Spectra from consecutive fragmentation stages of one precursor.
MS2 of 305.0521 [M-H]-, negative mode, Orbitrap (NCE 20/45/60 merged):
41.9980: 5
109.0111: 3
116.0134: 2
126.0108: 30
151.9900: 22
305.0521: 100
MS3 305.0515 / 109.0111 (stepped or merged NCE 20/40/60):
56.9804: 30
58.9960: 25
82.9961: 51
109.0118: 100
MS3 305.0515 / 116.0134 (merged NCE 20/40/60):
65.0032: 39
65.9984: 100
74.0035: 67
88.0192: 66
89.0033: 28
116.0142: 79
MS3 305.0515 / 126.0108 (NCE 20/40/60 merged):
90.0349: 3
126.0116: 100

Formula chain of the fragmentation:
C15H14ClN2OS-, minus C9H9ClN2O gives C6H5S-
C15H14ClN2OS-, minus C8H12ClNS gives C7H2NO-
C15H14ClN2OS-, minus C9H9NOS gives C6H5ClN-
FORMULA	C15H15ClN2OS
SMILES	O=C(Nc1cccc(Cl)c1)N1CCC(c2ccsc2)C1
